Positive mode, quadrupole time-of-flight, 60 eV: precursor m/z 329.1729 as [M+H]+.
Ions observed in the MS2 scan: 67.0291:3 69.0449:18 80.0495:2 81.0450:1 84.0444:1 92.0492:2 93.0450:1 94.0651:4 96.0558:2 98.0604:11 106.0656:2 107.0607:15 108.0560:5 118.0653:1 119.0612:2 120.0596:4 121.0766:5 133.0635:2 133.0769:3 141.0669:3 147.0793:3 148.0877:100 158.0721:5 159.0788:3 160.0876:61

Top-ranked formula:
C16H20N6O2
Functional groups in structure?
tertiary amine, morpholine, imidazole, pyrimidine
Candidate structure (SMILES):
Cc1cc(C)n2c(CN3CCOCC3c3nc(C)no3)cnc2n1
